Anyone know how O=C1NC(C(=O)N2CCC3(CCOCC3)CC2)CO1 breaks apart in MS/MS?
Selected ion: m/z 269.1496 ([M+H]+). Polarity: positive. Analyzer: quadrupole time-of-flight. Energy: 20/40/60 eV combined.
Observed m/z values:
strong (>30%): 269.1499
medium (5-30%): 251.1396 241.1553 225.1606 184.1335 182.1181 168.1383 156.1388 154.1230 152.1073 140.1077 121.1017 95.0856 93.0700 91.0544 86.0239 81.0701 79.0545 77.0388
